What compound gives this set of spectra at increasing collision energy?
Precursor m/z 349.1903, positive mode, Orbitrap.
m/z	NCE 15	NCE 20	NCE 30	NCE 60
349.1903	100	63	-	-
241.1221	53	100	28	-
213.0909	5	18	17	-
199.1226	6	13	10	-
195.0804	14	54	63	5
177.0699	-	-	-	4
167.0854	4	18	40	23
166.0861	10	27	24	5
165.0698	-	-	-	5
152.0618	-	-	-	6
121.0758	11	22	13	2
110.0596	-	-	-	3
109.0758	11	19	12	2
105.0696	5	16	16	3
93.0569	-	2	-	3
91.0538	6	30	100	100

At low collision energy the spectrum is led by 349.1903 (C22H25N2O2+); at high energy, 91.0538 (C7H7+) takes over.
{"adduct": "[M+H]+", "formula": "C22H24N2O2", "smiles": "CCOc1cccc(CNCc2ccccn2)c1OCc1ccccc1"}
